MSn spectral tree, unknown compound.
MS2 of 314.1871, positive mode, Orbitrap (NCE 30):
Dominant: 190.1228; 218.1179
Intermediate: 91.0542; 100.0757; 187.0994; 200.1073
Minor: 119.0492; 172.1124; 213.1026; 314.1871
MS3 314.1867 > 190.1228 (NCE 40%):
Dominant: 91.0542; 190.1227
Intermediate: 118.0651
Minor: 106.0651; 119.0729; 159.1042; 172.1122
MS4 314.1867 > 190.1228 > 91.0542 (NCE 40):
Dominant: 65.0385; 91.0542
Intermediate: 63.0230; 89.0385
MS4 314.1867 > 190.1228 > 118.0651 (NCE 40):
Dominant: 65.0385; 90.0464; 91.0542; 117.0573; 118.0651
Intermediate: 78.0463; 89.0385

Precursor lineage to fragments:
C18H24N3O2+ -(C6H8N2O)-> C12H16NO+ -(C5H9NO)-> C7H7+
C18H24N3O2+ -(C6H8N2O)-> C12H16NO+ -(C4H8O)-> C8H8N+
ADDUCT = [M+H]+
FORMULA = C18H23N3O2
SMILES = Cc1cc(C)n(Cc2ccc(C(=O)N3CCC(CO)C3)cc2)n1
